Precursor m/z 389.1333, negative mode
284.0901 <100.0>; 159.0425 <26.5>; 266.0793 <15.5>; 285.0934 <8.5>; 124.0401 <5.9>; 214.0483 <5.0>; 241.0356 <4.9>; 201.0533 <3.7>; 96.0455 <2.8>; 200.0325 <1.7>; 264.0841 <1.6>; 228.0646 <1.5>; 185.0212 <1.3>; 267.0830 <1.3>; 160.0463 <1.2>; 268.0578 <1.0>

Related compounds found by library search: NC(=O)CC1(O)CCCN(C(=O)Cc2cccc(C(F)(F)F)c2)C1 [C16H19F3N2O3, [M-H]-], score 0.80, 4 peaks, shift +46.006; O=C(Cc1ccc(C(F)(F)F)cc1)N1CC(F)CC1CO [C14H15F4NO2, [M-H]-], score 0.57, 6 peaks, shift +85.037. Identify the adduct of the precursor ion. [M+HCOO]-. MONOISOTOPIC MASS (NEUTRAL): 344.1348. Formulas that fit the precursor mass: C16H19F3N2O3 (+0.9 ppm), C13H20F4N2O4 (-2.4 ppm), C13H26ClFN2O3S (+4.1 ppm), C14H16F4N6 (-6.3 ppm), C14H21FN4O3S (+9.5 ppm); 70 CHNOPSFCl formulas within 10 ppm. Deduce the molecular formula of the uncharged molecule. C16H19F3N2O3. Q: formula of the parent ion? C17H20F3N2O5-. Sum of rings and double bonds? 7. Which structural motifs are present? amide, alcohol, benzene ring, piperidine, trifluoromethyl. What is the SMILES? Cc1cc(C(F)(F)F)ccc1C(=O)N1CCCC(O)(CC(N)=O)C1. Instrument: Bruker timsTOF Pro 2. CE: 40 eV. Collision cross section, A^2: 182.4.
